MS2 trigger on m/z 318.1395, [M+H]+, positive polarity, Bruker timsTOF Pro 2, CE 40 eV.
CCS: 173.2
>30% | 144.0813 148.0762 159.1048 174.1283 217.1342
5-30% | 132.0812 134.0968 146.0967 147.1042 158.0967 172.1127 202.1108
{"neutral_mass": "317.1310", "precursor_ion": "C15H20N5OS+", "fragments": "217.1342 C13H17N2O+, 174.1283 C12H16N+, 172.1127 C12H14N+, 159.1048 C11H13N+, 144.0813 C10H10N+", "formula": "C15H19N5OS", "rdbe": "9", "groups": "aniline nitrogen; urea; benzene ring; pyrrolidine", "smiles": "CN(C)c1cccc(C2CCCN2C(=O)Nc2cnns2)c1"}
